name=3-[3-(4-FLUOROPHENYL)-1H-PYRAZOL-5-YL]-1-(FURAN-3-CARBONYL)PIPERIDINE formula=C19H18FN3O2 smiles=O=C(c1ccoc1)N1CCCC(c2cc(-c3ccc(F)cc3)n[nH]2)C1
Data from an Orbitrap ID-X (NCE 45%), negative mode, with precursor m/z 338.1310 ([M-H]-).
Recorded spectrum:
Small peaks [<5%] | 110.0240; 67.0182
Mid-size peaks [5-30%] | 338.1308; 242.1090; 227.0980; 215.0979; 175.0666; 174.0587; 41.9979
Big peaks [>30%] | 244.1245
